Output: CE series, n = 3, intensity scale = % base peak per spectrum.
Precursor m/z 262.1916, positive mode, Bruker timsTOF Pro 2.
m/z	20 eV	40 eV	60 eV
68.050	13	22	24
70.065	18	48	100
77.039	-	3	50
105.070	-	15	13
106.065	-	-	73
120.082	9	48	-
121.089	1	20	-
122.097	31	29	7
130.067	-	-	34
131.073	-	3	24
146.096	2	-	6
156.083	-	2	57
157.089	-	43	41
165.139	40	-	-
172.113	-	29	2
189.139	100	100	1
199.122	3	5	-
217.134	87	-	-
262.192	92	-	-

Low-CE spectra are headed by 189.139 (C12H17N2+); high-CE spectra are headed by 70.065 (C4H8N+).
Which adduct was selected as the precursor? [M+H]+. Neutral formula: C15H23N3O. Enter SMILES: C(=O)(Nc1cc(C)cc(CN(C)C)c1)C1CCCN1.
